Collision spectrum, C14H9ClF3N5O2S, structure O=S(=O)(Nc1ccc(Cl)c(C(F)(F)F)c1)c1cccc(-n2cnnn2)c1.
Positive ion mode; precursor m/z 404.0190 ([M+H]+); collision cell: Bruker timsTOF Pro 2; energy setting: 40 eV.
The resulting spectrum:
[
118.053(1.00)
119.060(0.61)
193.998(0.59) (C7H4ClF3N+)
117.045(0.36)
166.988(0.25)
173.992(0.18) (C7H3ClF2N+)
340.997(0.17)
174.999(0.16)
147.988(0.09)
132.018(0.09)
]
Ion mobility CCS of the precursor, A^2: 180.0
